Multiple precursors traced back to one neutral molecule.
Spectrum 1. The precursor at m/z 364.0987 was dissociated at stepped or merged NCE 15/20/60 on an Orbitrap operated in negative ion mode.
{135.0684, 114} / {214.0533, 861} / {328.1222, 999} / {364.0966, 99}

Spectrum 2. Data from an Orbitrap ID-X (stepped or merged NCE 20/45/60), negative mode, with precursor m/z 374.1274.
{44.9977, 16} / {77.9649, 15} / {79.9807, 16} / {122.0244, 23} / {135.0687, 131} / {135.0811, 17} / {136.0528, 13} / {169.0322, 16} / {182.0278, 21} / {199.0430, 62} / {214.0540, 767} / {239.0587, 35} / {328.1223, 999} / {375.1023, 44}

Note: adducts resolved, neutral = 329.1293 from 364.0987 as [M+Cl]-, 329.1292 from 374.1274 as [M+HCOO]-.
1. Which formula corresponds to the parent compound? C15H23NO5S
2. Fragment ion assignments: from the [M+HCOO]- precursor, 328.1223 C15H22NO5S-; 214.0540 C9H12NO3S-; 199.0430 C9H11O3S-
3. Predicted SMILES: COc1cc(C)c(C)cc1S(=O)(=O)NCC1(O)CCOCC1
